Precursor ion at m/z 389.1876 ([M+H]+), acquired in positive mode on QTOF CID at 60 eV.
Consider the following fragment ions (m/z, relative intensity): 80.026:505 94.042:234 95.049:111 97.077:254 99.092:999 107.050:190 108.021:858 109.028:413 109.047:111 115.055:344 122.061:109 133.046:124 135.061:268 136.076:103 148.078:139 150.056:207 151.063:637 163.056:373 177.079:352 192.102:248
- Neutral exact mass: 388.1798
- What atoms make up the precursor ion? C21H26FN2O4+
- Propose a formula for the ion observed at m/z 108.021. C6H4O2+
- Which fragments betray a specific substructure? 109.047 = fluorobenzyl
- Formula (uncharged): C21H25FN2O4
- Structural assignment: C(Oc1ccc(F)cc1)c1ccc(C(=O)N2CCN(CC3CCOC3)CC2)o1
- Name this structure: 1-{5-[(4-fluorophenoxy)methyl]furan-2-carbonyl}-4-[(oxolan-3-yl)methyl]piperazine
